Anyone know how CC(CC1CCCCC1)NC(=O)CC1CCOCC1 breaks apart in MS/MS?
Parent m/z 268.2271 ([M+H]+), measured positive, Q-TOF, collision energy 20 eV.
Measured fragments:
268.228;999 "C16H30NO2+",
142.159;913 "C9H20N+",
127.076;365 "C7H11O2+",
83.049;233 "C5H7O+",
144.102;99 "C7H14NO2+",
125.133;93 "C9H17+",
83.086;52 "C6H11+",
250.218;46 "C16H28NO+",
69.070;39 "C5H9+",
126.092;29 "C7H12NO+"
Ion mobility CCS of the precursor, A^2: 170.1
